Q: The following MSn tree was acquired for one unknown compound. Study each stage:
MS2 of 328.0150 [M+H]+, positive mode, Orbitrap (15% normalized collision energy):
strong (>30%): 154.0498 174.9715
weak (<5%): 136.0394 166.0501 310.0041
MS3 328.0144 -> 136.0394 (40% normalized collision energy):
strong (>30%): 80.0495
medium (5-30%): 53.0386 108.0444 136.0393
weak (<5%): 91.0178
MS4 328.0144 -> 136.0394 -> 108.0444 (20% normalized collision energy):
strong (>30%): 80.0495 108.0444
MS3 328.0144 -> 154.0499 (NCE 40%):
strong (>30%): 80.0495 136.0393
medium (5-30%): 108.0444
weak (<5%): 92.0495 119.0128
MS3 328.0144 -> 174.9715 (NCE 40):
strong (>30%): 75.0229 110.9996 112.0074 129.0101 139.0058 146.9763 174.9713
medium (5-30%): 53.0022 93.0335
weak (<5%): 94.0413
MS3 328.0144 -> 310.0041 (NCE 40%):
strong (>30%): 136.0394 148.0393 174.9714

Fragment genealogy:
C14H12Cl2NO4+ -(C7H6Cl2O2)-> C7H6NO2+ -(CO)-> C6H6NO+
C14H12Cl2NO4+ -(C7H4Cl2O)-> C7H8NO3+
C14H12Cl2NO4+ -(C7H7NO3)-> C7H5Cl2O+
C14H12Cl2NO4+ -(H2O)-> C14H10Cl2NO3+
formula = C14H11Cl2NO4
smiles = O=C(O)c1ccc(NCc2cc(Cl)cc(Cl)c2O)cc1O
